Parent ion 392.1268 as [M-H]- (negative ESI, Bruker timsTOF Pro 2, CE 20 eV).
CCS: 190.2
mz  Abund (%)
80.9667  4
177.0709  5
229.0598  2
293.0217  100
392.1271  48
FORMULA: C16H22F3N3O3S
SMILES: CC1CCN(S(=O)(=O)NCCNC(=O)c2ccc(C(F)(F)F)cc2)CC1
NAME: N-(2-{[(4-methylpiperidin-1-yl)sulfonyl]amino}ethyl)-4-(trifluoromethyl)benzamide
